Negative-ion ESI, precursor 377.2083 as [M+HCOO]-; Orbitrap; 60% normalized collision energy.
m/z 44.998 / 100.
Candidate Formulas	C19H28N2O3 (+0.3 ppm), C13H29N6O2P (+3.4 ppm), C14H28F4N2O2 (+4.2 ppm); 10 CHNOPSFCl formulas within 5 ppm
Formula	C19H28N2O3
Smiles	COc1cc(CNC(=O)NC2CCCC23CCOCC3)ccc1C
